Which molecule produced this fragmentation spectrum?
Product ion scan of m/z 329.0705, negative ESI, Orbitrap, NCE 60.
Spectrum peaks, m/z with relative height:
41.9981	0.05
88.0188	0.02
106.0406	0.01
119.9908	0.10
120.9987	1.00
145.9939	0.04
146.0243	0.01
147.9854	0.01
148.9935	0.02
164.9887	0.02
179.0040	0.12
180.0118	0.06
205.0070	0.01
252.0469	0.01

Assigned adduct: [M-H]-. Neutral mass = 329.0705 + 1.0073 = 330.0778 Da.
5 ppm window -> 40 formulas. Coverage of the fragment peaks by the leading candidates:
C10H15ClN8OS -0.1 ppm, 99%
C9H15N8O2PS +0.4 ppm, 100%
C15H14N4O3S -2.7 ppm, 100%
Rather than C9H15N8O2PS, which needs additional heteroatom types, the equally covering C15H14N4O3S is selected (-2.7 ppm, RDBE 11).
Peak-by-peak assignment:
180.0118 C8H6NO2S-, loss of C7H7N3O
145.9939 C7H2N2S-, loss of C8H11N2O3
120.9987 C6H3NS-, loss of C9H10N3O3
119.9908 C6H2NS-, loss of C9H11N3O3
41.9981 CNO-, loss of C14H13N3O2S; cyanate
Assign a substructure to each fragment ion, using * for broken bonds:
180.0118 *c1cc2sc(C(=O)OC)cc2[nH]1
120.9987 *c1cc2sc(*)cc2[nH]1
119.9908 *c1cc2sc(*)cc2[nH]1
The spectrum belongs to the C15H14N4O3S compound COC(=O)c1cc2[nH]c(C(=O)N3Cc4cnn(C)c4C3)cc2s1.
